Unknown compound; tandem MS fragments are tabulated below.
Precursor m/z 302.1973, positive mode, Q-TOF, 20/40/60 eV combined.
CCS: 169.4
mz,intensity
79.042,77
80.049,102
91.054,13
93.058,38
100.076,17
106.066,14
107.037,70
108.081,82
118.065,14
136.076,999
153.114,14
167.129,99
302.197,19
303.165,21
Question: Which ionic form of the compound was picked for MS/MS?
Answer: [M+H]+
Question: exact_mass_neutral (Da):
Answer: 301.1903
Question: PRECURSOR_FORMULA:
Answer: C16H24N5O+
Question: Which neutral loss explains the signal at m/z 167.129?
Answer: C8H9NO
Question: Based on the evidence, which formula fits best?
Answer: C16H23N5O
Question: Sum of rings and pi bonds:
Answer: 8
Question: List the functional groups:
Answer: amide, piperidine
Question: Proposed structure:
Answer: CCCc1[nH]ccc1C(=O)N1CCCC(Cn2ccnn2)C1
